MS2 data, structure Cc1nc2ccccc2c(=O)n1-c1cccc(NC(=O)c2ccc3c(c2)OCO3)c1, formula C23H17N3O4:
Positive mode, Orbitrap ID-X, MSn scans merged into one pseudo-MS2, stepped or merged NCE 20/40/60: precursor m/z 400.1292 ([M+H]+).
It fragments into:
**s (30-100%)** 149.0231 [C8H5O3+]	65.0385 [C5H5+]	400.1291 [C23H18N3O4+]
**m (5-30%)** 182.0600 [C12H8NO+]	154.0650	210.0550 [C13H8NO2+]	121.0282 [C7H5O2+]	281.0922
